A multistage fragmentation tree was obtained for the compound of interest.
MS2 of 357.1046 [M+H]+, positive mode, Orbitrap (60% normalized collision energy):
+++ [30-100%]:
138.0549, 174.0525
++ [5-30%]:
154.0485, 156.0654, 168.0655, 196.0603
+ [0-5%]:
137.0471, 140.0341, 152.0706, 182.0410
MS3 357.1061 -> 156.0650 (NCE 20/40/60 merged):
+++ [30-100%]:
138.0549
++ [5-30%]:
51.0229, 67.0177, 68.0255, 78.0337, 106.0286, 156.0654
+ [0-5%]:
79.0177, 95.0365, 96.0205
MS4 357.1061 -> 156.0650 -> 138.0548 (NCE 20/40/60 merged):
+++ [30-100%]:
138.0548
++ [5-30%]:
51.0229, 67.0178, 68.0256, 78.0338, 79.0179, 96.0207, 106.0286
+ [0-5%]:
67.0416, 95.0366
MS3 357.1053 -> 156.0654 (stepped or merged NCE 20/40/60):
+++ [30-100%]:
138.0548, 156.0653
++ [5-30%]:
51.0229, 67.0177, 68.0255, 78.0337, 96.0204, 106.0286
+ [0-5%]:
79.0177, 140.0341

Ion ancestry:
C16H16F3N2O4+ -(C9H6F3NO)-> C7H10NO3+ -(H2O)-> C7H8NO2+
Assigned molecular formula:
C16H15F3N2O4
Structure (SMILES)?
COc1cn(CC(=O)Nc2cccc(C(F)(F)F)c2)c(CO)cc1=O
